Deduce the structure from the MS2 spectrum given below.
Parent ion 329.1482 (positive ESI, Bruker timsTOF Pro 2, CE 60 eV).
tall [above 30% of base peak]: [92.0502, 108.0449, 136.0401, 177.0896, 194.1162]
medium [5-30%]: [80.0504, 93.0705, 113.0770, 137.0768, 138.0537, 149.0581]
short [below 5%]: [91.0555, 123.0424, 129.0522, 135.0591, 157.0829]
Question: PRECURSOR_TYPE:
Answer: [M+H]+
Question: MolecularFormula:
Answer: C16H19F3N2O2
Question: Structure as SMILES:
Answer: c1(C(=O)N2C3CCC2CC(CC(F)(F)F)C3)cncc(C)c1O
